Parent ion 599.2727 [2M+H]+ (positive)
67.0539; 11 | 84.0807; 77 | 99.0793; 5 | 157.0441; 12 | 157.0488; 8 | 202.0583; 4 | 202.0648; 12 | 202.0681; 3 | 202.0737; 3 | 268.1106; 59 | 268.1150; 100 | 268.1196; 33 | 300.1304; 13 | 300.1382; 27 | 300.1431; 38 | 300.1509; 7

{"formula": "C15H19F2NO3", "name": "2-[4-(difluoromethoxy)phenyl]-N-[(1R,2S)-2-(methoxymethyl)cyclobutyl]acetamide", "smiles": "COCC1CCC1NC(=O)Cc1ccc(OC(F)F)cc1", "instrument": "Bruker timsTOF Pro 2", "collision_energy": "40 eV", "ccs": "244.2"}
